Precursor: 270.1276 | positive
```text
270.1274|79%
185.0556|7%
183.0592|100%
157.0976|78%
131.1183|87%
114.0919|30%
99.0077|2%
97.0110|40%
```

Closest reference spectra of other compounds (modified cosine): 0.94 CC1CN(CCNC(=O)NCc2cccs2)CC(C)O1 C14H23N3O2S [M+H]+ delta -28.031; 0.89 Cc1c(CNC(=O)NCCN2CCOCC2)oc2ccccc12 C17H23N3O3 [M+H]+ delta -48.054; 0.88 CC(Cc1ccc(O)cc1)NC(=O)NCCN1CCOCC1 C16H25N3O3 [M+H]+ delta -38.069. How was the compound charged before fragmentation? [M+H]+. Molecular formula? C12H19N3O2S. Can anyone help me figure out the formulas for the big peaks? 183.0592 C8H11N2OS+, 157.0976 C7H13N2O2+, 131.1183 C6H15N2O+. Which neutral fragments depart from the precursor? C4H9NO (morpholine) to 183.0592. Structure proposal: O=C(NCCN1CCOCC1)NCc1cccs1. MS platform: Bruker timsTOF Pro 2. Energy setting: 20 eV. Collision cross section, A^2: 160.3.
